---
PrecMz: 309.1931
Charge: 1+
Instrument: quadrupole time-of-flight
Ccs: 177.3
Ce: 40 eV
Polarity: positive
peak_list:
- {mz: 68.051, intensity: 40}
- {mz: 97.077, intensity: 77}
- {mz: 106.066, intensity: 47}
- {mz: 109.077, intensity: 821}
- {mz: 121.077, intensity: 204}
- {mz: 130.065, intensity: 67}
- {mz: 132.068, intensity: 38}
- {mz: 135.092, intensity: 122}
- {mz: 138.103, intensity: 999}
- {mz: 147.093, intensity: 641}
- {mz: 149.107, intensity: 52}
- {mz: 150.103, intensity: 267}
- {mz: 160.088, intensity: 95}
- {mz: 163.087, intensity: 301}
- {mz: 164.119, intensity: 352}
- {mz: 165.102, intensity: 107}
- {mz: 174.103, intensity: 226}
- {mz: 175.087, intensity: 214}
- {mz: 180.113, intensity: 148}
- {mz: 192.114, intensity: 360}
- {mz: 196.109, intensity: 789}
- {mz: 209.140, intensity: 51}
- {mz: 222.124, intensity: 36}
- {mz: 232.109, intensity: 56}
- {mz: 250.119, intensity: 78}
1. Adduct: [M+H]+
2. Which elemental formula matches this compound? C15H24N4O3
3. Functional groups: amide, pyrrolidine, pyrazole
4. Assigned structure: Cc1c(C2CN(C(=O)COC(C)C)CC2C(N)=O)cnn1C
